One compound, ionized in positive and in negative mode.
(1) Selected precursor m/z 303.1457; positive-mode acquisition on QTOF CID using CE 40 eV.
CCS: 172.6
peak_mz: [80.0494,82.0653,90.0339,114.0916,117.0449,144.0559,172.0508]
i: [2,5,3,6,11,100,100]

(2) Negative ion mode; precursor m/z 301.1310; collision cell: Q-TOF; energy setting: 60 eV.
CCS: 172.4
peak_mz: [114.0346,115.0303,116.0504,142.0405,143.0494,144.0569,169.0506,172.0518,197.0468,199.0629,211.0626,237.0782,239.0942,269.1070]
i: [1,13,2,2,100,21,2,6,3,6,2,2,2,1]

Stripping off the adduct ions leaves 302.1384 from 303.1457 as [M+H]+; 302.1383 from 301.1310 as [M-H]-.
Question: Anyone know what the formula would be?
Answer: C15H18N4O3
Question: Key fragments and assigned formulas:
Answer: from the [M+H]+ precursor, 172.0508 C9H6N3O+; 144.0559 C8H6N3+; 114.0916 C6H12NO+; 90.0339 C6H4N+; 82.0653 C5H8N+
Question: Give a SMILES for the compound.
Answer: COC1CC(CO)N(C(=O)c2cccc(-c3ncn[nH]3)c2)C1
Question: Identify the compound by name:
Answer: [(2S,4S)-4-methoxy-1-[3-(1H-1,2,4-triazol-5-yl)benzoyl]pyrrolidin-2-yl]methanol
